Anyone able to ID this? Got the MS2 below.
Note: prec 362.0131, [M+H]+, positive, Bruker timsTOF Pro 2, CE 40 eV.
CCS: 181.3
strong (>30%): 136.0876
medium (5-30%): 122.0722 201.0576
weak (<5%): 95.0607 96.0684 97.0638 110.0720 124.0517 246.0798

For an [M+H]+ ion, the uncharged species has mass 362.0131 - 1.0073 = 361.0058 Da.
10 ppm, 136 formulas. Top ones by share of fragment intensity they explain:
C8H10ClF2N5O5S -0.3 ppm, 100%
C13H13Cl2N3O3S +1.0 ppm, 100%
C12H13ClN3O4PS +1.5 ppm, 100%
C9H14ClFN3O5PS -1.7 ppm, 100%
C10H14Cl2FN3O4S -2.2 ppm, 100%
Explained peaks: C13H13Cl2N3O3S ties C8H10ClF2N5O5S. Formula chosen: C13H13Cl2N3O3S (+1.0 ppm, RDBE 8).
What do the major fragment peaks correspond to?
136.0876 C7H10N3+, loss of C6H4Cl2O3S
122.0722 C6H8N3+, loss of C7H6Cl2O3S
Matched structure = 3-[(2,4-dichlorophenoxy)methyl]-5H,6H,8H,9H-7lambda6-[1,2,4]triazolo[4,3-d][1,4]thiazepine-7,7-dione, C13H13Cl2N3O3S, O=S1(=O)CCc2nnc(COc3ccc(Cl)cc3Cl)n2CC1
